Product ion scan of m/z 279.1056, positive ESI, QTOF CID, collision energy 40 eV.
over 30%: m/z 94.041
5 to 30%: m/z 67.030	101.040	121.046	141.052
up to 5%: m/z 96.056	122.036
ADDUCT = [M+H]+
FORMULA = C13H12F2N4O
SMILES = Fc1cccc(F)c1CCNC(=O)c1nccnc1N
